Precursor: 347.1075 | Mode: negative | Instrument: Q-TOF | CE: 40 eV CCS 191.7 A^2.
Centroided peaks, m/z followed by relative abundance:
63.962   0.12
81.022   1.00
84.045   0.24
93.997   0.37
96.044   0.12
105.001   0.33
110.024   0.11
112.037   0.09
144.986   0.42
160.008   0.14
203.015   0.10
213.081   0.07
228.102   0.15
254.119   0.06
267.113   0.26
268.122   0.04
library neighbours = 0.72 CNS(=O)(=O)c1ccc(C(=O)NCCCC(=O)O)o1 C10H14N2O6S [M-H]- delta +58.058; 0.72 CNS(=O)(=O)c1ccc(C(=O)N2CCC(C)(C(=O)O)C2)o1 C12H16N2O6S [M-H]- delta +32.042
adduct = [M-H]-
candidate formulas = C17H20N2O4S (+1.1 ppm), C17H18ClFN4O (-1.6 ppm), C23H15F3 (+6.3 ppm); 92 CHNOPSFCl formulas within 10 ppm
formula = C17H20N2O4S
precursor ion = C17H19N2O4S-
fragments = 105.001 C3H5O2S-; 93.997 CH4NO2S-; 81.022 C4H3NO-
groups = amide; sulfonamide; benzene ring; furan
smiles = CNS(=O)(=O)c1ccc(C(=O)NC2CCCCc3ccccc32)o1
